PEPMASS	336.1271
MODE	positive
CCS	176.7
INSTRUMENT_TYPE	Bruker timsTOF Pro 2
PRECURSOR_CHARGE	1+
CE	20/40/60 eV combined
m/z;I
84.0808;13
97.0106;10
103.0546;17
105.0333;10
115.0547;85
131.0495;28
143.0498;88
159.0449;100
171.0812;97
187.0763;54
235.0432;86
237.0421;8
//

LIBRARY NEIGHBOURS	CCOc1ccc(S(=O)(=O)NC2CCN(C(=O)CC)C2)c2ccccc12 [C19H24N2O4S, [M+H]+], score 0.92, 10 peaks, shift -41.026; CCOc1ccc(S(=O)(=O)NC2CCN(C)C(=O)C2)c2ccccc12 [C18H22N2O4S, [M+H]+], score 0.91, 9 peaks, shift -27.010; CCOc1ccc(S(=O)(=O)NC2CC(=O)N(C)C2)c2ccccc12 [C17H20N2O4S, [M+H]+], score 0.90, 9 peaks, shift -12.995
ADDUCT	[M+H]+
CANDIDATE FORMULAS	C17H21NO4S (+2.1 ppm), C13H20F2N3O3P (-3.6 ppm), C10H16ClF2N9 (+3.9 ppm); 60 CHNOPSFCl formulas within 10 ppm
FORMULA	C17H21NO4S
SMILES	CCOc1ccc(S(=O)(=O)NCC2CCCO2)c2ccccc12
